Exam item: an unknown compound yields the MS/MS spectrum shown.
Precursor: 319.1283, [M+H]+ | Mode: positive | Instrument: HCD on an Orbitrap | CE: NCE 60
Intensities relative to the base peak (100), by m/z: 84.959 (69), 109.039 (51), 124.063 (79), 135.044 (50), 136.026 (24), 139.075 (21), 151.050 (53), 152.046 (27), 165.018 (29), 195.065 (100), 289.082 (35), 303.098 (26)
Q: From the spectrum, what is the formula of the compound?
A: C16H18N2O5
Q: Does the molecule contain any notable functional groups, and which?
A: amide; methoxy; benzene ring; pyridine
Q: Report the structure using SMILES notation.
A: COc1ccc(NC(=O)c2cc(OC)c(OC)c(OC)c2)cn1
